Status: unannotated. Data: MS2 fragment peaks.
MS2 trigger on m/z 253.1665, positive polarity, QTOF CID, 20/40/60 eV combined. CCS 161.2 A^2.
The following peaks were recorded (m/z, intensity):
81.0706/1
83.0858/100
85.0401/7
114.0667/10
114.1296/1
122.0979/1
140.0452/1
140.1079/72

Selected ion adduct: [M+H]+
What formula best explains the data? C12H20N4O2
Write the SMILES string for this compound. Cc1noc(CNC(=O)N(C)C2CCCCC2)n1
